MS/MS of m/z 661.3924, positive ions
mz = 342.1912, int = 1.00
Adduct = [2M+Na]+
Neutral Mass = 319.2008
Formula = C16H25N5O2
Fragments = 342.1912 C16H25N5NaO2+
Instrument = Bruker timsTOF Pro 2
Collision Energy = stepped 20/40/60 eV
Ccs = 251.5
